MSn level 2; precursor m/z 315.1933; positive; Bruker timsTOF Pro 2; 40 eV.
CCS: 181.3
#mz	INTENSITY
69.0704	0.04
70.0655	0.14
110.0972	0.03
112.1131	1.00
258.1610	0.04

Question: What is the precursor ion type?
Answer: [M+H]+
Question: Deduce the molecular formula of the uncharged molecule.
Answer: C16H22N6O
Question: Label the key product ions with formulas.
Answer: 112.1131 C7H14N+; 70.0655 C4H8N+; 69.0704 C5H9+
Question: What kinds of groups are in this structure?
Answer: amide, tertiary amine, benzene ring, piperidine
Question: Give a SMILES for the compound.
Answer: CC1CCN(CC(=O)Nc2cccc(-c3nnnn3C)c2)CC1
